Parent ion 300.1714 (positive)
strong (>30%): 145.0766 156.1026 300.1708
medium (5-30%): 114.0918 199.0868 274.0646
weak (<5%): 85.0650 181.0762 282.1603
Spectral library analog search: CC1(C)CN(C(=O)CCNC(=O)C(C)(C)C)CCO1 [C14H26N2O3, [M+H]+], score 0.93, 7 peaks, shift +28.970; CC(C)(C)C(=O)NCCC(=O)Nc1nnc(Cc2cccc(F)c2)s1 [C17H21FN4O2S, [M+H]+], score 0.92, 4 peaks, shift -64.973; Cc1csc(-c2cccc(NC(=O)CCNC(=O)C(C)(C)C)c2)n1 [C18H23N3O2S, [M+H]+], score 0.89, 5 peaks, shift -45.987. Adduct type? [M+H]+. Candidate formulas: C17H21N3O2 (+2.5 ppm), C11H23F2N3O4 (-5.1 ppm), C10H18FN9O (+7.7 ppm); 22 CHNOPSFCl formulas within 10 ppm. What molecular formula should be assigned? C17H21N3O2. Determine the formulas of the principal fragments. 199.0868 C12H11N2O+; 156.1026 C8H14NO2+; 145.0766 C9H9N2+. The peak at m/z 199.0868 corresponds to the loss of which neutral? C5H11NO. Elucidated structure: CC(C)(C)C(=O)NCCC(=O)Nc1cccc2cccnc12. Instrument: Bruker timsTOF Pro 2. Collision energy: 20 eV. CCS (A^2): 170.8.
